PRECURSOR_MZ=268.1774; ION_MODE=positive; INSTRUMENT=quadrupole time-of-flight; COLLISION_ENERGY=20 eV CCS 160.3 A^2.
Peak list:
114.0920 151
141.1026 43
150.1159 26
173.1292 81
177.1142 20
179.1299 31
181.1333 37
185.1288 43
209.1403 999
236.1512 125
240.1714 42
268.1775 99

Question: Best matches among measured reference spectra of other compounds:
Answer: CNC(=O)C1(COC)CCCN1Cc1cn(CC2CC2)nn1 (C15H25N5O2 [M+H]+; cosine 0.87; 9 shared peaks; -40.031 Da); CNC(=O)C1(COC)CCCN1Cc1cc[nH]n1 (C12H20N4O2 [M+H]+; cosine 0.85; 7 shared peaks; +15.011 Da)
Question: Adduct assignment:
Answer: [M+H]+
Question: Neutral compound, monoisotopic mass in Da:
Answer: 267.1695
Question: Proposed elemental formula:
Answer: C12H21N5O2
Question: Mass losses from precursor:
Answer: CH4O (methanol) to 236.1512
Question: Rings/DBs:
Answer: 5
Question: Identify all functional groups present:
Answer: amide, methoxy, tertiary amine, pyrrolidine
Question: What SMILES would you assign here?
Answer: CNC(=O)C1(COC)CCCN1Cc1cn(C)nn1
Question: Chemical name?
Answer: 2-(methoxymethyl)-N-methyl-1-[(1-methyl-1H-1,2,3-triazol-4-yl)methyl]pyrrolidine-2-carboxamide
